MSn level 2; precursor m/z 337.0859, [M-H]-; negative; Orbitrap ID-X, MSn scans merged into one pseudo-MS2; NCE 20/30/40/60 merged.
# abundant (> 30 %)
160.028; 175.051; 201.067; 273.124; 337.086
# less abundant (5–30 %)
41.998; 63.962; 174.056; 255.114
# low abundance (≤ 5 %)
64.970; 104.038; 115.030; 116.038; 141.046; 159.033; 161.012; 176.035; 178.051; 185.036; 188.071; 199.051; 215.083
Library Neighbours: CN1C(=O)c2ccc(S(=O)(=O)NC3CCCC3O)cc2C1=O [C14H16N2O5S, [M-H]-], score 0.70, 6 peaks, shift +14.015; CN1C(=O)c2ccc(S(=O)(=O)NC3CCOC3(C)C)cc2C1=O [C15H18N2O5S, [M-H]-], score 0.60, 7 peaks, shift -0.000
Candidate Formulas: C8H13ClF2N10O (+0.4 ppm), C15H18N2O5S (-1.4 ppm), C12H20Cl2F4N2 (-2.3 ppm); 47 CHNOPSFCl formulas within 5 ppm
Formula: C15H18N2O5S
Rdbe: 8
Smiles: CN1C(=O)c2ccc(S(=O)(=O)NC3CCC(O)CC3)cc2C1=O
